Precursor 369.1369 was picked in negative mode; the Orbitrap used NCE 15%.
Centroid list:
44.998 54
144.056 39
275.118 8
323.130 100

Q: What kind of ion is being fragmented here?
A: [M+HCOO]-
Q: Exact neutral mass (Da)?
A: 324.1386
Q: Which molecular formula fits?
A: C18H17FN4O
Q: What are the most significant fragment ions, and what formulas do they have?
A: 323.130 C18H16FN4O-
Q: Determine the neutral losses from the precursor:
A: CH2O2 (formic acid from the adduct) to 323.130
Q: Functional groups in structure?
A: amide, benzene ring, aryl fluoride
Q: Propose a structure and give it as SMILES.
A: Cc1cccc(C(=O)NCCn2cc(-c3ccccc3)nn2)c1F
